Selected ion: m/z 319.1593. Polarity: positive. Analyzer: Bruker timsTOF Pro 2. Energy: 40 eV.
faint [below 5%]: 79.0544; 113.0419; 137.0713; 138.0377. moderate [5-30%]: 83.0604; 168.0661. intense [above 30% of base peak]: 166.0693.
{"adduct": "[M+H]+", "candidate_formulas": "C16H22N4OS (+1.9 ppm), C14H27N2O2PS (-3.3 ppm), C10H24F2N4O3S (-5.3 ppm), C10H25Cl2FN6 (+5.8 ppm), C11H22F4N4S (+5.9 ppm); 33 CHNOPSFCl formulas within 10 ppm", "formula": "C16H22N4OS", "precursor_ion": "C16H23N4OS+", "smiles": "n1c(C(C)NC(=O)CCn2cc(C)cn2)sc2c1CCCC2"}
